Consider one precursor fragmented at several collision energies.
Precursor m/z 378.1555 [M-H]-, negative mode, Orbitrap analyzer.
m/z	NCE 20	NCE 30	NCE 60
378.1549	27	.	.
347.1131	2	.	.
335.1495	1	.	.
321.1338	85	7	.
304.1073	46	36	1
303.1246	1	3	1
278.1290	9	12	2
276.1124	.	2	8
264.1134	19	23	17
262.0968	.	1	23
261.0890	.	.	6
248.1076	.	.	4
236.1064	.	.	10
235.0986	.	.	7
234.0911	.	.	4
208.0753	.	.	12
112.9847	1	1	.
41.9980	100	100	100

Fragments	321.1338 C18H17N4O2-; 304.1073 C18H14N3O2-; 278.1290 C17H16N3O-; 264.1134 C16H14N3O-; 41.9980 CNO-
Formula	C20H21N5O3
Smiles	CNC(=O)NC(=O)Cn1c2c(c(=O)n3nc(-c4cccc(C)c4)cc13)CCC2
